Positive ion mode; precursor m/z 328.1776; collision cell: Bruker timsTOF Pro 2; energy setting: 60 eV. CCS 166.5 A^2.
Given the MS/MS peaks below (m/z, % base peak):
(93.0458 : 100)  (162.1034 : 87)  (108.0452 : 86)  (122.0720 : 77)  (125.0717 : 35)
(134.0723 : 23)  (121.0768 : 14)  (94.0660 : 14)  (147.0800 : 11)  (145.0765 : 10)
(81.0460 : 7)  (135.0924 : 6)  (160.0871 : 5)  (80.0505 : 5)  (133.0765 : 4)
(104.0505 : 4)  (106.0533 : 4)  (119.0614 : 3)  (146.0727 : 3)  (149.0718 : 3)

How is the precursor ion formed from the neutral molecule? [M+H]+
What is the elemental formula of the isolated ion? C17H22N5O2+
Major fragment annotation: 162.1034 C9H12N3+; 108.0452 C6H6NO+; 93.0458 C5H5N2+
Identify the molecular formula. C17H21N5O2
List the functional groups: amide, aniline nitrogen, pyridine, pyrrolidine, pyrimidine
Structure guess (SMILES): CC(=O)NCc1cc(OC2CCN(c3ccnc(C)n3)C2)ccn1
